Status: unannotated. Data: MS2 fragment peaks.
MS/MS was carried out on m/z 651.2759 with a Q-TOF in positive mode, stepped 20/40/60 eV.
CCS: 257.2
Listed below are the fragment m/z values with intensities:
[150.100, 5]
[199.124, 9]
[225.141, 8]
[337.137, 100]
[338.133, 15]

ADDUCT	[2M+Na]+
NEUTRAL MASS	314.1431
FORMULA	C18H19FN2O2
RDBE	10
GROUPS	amide; benzene ring; pyridine; aryl fluoride
SMILES	Cc1cc(C(=O)N(CC2CCCO2)c2ccncc2)ccc1F
